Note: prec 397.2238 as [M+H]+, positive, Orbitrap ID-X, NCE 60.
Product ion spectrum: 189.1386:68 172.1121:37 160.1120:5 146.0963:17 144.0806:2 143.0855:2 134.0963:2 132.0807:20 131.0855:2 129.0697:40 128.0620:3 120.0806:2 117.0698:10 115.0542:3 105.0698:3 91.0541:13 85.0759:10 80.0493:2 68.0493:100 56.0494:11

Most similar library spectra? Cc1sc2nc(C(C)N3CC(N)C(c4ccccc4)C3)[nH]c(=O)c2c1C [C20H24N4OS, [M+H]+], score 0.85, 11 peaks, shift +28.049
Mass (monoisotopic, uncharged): 396.2161
Which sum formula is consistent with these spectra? C22H28N4O3
MS2 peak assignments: 189.1386 C12H17N2+, 172.1121 C12H14N+, 132.0807 C9H10N+, 129.0697 C10H9+, 68.0493 C4H6N+
DBE: 11
Structural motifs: amide, primary amine, tertiary amine, benzene ring, piperazine, pyrrolidine, furan
Elucidated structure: CC(C(=O)N1CCN(C(=O)c2ccco2)CC1)N1CC(N)C(c2ccccc2)C1
